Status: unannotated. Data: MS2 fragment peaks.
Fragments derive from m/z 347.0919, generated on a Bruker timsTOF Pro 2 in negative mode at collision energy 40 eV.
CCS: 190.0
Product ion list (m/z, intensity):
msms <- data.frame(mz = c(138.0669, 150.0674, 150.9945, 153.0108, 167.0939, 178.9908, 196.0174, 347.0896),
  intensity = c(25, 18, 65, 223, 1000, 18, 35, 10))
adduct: [M-H]-
neutral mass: 348.0989
precursor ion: C16H16ClN4O3-
fragments: 196.0174 C9H7ClNO2-, 167.0939 C7H11N4O-, 153.0108 C8H6ClO-, 150.9945 C8H4ClO-
formula: C16H17ClN4O3
rdbe: 10
groups: amide, benzene ring, piperidine, aryl chloride
smiles: O=C(C1Cc2cc(Cl)ccc2O1)N1CCC(c2nc(=O)[nH][nH]2)CC1
